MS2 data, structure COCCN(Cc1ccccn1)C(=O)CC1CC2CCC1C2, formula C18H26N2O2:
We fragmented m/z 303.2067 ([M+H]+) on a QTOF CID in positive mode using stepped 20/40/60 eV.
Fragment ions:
67.0551 5
80.0506 4
92.0502 23
95.0862 6
106.0658 4
109.1018 13
118.0658 3
135.0921 36
167.1185 100
271.1813 6
303.2075 43
